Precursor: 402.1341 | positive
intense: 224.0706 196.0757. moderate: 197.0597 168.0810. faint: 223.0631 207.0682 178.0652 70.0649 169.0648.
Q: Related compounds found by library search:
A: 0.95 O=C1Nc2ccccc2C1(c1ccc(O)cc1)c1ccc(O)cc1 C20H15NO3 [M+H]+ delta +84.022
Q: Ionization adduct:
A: [M+H]+
Q: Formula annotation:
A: C24H19NO5
Q: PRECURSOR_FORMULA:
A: C24H20NO5+
Q: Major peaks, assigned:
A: 224.0706 C14H10NO2+, 223.0631 C14H9NO2+, 207.0682 C14H9NO+, 196.0757 C13H10NO+
Q: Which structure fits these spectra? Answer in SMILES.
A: CC(=O)Oc1ccc(C2(c3ccc(OC(C)=O)cc3)C(=O)Nc3ccccc32)cc1
Q: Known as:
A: Oxyphenisatin acetate
Q: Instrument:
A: Orbitrap ID-X
Q: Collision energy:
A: NCE 60
